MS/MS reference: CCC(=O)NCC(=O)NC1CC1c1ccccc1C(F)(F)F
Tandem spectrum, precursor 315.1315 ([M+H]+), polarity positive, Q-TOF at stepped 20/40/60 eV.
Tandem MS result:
86.061 13
114.056 27
115.055 19
116.061 15
133.046 8
142.066 10
145.046 16
153.052 10
162.072 72
164.044 14
165.052 69
182.078 31
185.058 91
202.084 100
239.100 6
259.106 28
